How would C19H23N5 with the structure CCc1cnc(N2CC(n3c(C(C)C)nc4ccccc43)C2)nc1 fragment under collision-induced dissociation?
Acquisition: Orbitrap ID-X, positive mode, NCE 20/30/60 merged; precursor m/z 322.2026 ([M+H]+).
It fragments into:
91.0538[5]
107.0600[3]
125.0706[87]
134.0709[13]
136.0867[4]
147.0788[9]
162.1023[100]
187.1228[3]
322.2029[48]
